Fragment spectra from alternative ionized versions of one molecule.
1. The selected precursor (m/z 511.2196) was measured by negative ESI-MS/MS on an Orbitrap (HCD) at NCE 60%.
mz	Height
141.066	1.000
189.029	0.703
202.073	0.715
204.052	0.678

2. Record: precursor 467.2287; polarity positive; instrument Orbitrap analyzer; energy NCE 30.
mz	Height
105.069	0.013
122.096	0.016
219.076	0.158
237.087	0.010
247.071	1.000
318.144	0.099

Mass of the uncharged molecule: 466.2214 from 511.2196 as [M+HCOO]-; 466.2214 from 467.2287 as [M+H]+.
formula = C25H30N4O5
class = Amino acids, peptides, and analogues
smiles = c1cccc(CCNC(=O)C(NC(=O)Cn2cnc3cc(OC)c(OC)cc3c2=O)C(C)C)c1
